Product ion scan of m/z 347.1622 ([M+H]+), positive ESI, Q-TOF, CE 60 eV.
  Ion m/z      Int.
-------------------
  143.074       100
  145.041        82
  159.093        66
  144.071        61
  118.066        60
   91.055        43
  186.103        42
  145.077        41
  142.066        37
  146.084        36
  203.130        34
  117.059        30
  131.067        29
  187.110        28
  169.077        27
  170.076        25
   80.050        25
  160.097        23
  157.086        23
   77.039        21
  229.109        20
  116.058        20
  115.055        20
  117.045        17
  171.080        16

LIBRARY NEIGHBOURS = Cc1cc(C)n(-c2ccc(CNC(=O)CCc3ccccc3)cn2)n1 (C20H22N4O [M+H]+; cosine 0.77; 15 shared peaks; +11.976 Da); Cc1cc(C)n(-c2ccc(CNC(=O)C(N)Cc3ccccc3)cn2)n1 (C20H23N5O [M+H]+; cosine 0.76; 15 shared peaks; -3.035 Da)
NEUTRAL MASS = 346.1542
FORMULA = C19H18N6O
PRECURSOR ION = C19H19N6O+
RDBE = 14
SMILES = Cc1cc(C)n(-c2ccc(CNC(=O)c3n[nH]c4ccccc34)cn2)n1
